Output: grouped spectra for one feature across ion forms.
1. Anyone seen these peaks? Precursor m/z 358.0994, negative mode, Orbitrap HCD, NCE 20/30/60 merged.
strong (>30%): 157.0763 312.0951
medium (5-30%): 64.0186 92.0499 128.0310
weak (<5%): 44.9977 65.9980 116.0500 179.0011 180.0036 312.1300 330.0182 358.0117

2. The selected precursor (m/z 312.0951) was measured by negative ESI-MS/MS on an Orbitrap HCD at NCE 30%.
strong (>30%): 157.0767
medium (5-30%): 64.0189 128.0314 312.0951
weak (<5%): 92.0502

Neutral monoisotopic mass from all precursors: 313.1012 from 358.0994 as [M+HCOO]-; 313.1024 from 312.0951 as [M-H]-.
FORMULA	C17H13F2N3O
FRAGMENTS	from the [M+HCOO]- precursor, 312.0951 C17H12F2N3O-, 157.0763 C10H9N2-, 128.0310 C6H4F2N-, 92.0499 C6H6N-, 64.0186 C4H2N-
SMILES	Cc1c(C(=O)Nc2cc(F)cc(F)c2)cnn1-c1ccccc1
